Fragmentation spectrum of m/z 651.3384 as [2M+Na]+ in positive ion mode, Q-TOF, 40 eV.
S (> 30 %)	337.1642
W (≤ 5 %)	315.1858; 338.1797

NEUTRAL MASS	314.1743
FORMULA	C17H22N4O2
FRAGMENTS	337.1642 C17H22N4NaO2+
